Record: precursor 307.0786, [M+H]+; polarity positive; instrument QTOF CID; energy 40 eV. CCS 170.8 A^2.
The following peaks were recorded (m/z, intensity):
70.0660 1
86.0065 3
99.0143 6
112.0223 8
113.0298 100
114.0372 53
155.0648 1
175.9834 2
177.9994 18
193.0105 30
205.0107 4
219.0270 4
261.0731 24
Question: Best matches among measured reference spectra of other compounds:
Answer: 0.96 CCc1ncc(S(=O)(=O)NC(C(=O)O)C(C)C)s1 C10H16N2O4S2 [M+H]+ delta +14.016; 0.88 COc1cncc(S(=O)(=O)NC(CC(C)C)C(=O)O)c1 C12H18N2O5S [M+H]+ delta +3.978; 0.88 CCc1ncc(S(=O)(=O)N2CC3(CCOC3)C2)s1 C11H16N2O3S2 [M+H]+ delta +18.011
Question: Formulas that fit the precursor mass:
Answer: C11H10N6O5 (+0.2 ppm), C9H18ClF2N2O3P (+0.5 ppm), C8H19O10P (-0.8 ppm), C11H18N2O4S2 (+1.7 ppm), C19H11FO3 (+6.9 ppm); 69 CHNOPSFCl formulas within 10 ppm
Question: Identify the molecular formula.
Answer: C11H18N2O4S2
Question: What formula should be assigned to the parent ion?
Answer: C11H19N2O4S2+
Question: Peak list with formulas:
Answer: 261.0731 C10H17N2O2S2+; 205.0107 C6H9N2O2S2+; 193.0105 C5H9N2O2S2+; 177.9994 C5H8NO2S2+; 114.0372 C5H8NS+; 113.0298 C5H7NS+; 112.0223 C5H6NS+; 99.0143 C4H5NS+
Question: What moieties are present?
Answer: carboxylic acid; sulfonamide; thiazole
Question: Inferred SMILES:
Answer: CCc1ncc(S(=O)(=O)NC(CC(C)C)C(=O)O)s1
Question: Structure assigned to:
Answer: (2S)-2-(2-ethyl-1,3-thiazole-5-sulfonamido)-4-methylpentanoic acid
